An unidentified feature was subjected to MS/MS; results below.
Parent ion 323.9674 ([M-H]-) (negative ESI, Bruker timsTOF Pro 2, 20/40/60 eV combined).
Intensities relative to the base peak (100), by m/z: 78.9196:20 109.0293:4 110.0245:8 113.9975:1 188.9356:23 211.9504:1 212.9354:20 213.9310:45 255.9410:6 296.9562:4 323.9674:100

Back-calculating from [M-H]-, 323.9674 + 1.0073 yields a neutral mass of 324.9747 Da.
Allowing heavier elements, C13H9BrFNO3 fits at -0.9 ppm (RDBE 9).
Assign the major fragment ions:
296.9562 C12H7BrFO3-, loss of hydrogen cyanide (CHN)
255.9410 C9H4BrFNO2-, loss of C4H4O
213.9310 C7H2BrFNO-, loss of C6H6O2
212.9354 C8H3BrFO-, loss of C5H5NO2
188.9356 C6H3BrFO-, loss of C7H5NO2
110.0245 C5H4NO2-, loss of C8H4BrFO
109.0293 C6H5O2-, loss of C7H3BrFNO
78.9196 Br-, loss of C13H8FNO3; bromide
The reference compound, c12cc(Br)c(F)cc1OCC2NC(=O)c1ccco1, has the formula C13H9BrFNO3.
